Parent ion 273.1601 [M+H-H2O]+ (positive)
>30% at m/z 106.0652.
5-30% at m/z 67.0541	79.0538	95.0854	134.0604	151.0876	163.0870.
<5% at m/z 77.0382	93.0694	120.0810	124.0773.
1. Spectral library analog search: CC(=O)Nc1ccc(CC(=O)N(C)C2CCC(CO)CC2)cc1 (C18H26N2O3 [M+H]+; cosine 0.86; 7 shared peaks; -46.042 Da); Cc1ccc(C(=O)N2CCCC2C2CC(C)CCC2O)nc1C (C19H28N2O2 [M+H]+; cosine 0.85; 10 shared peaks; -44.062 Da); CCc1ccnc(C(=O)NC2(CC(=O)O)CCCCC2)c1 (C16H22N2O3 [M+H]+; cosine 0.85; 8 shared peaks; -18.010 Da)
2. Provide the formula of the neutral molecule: C16H22N2O3
3. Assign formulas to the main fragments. 134.0604 C8H8NO+, 106.0652 C7H8N+, 95.0854 C7H11+
4. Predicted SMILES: CCc1ccnc(C(=O)NCC2(C(=O)O)CCCCC2)c1
5. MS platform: Bruker timsTOF Pro 2
6. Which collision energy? 40 eV
7. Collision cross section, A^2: 164.6
